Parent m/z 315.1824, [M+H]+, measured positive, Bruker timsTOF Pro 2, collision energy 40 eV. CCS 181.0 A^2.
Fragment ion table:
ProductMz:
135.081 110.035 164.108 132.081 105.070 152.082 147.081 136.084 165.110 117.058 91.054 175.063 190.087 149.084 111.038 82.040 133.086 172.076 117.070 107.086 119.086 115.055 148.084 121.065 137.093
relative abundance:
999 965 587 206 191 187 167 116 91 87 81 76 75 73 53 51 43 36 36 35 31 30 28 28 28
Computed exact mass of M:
314.1743
Can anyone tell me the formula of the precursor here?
C17H23N4O2+
Which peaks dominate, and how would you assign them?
164.108 C10H14NO+, 135.081 C9H11O+, 132.081 C9H10N+, 110.035 C4H4N3O+, 105.070 C8H9+
Fragment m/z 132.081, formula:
C9H10N+
Which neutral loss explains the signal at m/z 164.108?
C7H9N3O
Structurally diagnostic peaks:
91.054 = benzyl/tropylium
What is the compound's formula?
C17H22N4O2
Note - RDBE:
9
Substructure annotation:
methoxy; urea; benzene ring; pyrazole
Which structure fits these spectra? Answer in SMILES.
O(C)c1cccc2c1CCN(C(=O)Nc1ccn(C(C)C)n1)C2
